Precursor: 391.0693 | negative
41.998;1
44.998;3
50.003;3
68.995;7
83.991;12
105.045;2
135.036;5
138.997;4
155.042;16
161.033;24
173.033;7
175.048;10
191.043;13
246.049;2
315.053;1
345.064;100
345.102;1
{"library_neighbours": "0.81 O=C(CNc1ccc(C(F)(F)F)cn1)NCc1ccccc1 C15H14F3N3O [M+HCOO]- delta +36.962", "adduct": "[M+HCOO]-", "formula": "C13H13F3N4O2S", "fragments": "345.064 C13H12F3N4O2S-, 191.043 C7H6F3N2O-, 175.048 C7H6F3N2-, 173.033 C7H4F3N2-, 161.033 C6H4F3N2-, 155.042 C7H5F2N2-, 83.991 C3H2NS-, 68.995 CF3-", "neutral_losses": "CH2O2 (formic acid from the adduct) to 345.064", "smiles": "O=C(Cn1nc(C(F)(F)F)c2c1CCOC2)NCc1nccs1", "instrument": "Orbitrap ID-X, MSn scans merged into one pseudo-MS2", "collision_energy": "merged NCE 15/20/40/60"}
